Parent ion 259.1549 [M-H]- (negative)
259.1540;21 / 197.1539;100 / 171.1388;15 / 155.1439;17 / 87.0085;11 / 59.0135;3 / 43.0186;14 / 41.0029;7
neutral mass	260.1624
formula	C13H24O5
fragments	197.1539 C12H21O2-, 171.1388 C10H19O2-, 155.1439 C10H19O-, 87.0085 C3H3O3-, 43.0186 C2H3O-, 41.0029 C2HO-
smiles	CCCCCCCCC(C(=O)O)C(O)CC(=O)O
name	3-hydroxy-2-octylpentanedioic acid
instrument	Orbitrap ID-X
collision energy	merged NCE 20/30/60
